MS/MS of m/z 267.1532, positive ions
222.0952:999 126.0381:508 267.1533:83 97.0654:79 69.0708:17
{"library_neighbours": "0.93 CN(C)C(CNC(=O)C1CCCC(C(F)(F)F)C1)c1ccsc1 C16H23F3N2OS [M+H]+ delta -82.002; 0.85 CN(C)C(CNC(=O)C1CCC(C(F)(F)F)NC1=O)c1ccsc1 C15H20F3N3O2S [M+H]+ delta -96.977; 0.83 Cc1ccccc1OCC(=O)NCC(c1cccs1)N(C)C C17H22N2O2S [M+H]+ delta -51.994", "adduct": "[M+H]+", "candidate_formulas": "C14H22N2OS (+2.4 ppm), C19H19F (-4.3 ppm), C11H20F2N2O3 (+6.5 ppm), C10H22N2O6 (-7.0 ppm), C16H23ClO (+8.2 ppm); 14 CHNOPSFCl formulas within 10 ppm", "formula": "C14H22N2OS", "fragments": "222.0952 C12H16NOS+; 126.0381 C6H8NS+; 97.0654 C6H9O+", "smiles": "CN(C)C(CNC(=O)C1CCCC1)c1ccsc1", "instrument": "Bruker timsTOF Pro 2", "collision_energy": "20 eV", "ccs": "164.5"}
